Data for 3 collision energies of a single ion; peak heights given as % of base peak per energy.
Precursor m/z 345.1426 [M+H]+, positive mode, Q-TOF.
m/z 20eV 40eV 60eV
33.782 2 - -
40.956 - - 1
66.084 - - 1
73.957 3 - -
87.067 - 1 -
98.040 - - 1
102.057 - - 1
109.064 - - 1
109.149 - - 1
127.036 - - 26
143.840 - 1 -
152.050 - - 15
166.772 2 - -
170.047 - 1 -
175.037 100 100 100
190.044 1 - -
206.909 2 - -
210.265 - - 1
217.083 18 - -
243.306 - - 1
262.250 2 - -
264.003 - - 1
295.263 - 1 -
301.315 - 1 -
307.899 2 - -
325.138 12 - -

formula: C16H19F3N2O3
smiles: c1c(OC(C)C)ccc(CNC(=O)C2CCC(=O)N2)c1C(F)(F)F
